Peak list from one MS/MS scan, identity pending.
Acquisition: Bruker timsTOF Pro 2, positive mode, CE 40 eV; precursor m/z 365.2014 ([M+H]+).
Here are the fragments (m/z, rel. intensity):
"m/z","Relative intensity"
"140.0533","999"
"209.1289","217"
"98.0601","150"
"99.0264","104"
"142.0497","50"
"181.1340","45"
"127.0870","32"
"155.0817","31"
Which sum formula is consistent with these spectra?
C18H28N4O2S
Which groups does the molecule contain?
amide, urea, piperidine, pyrrolidine, thiazole
Exam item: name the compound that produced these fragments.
N-[1-(2,4-dimethyl-1,3-thiazol-5-yl)ethyl]-1-(pyrrolidine-1-carbonyl)piperidine-3-carboxamide
In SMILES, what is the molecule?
Cc1nc(C)c(C(C)NC(=O)C2CCCN(C(=O)N3CCCC3)C2)s1
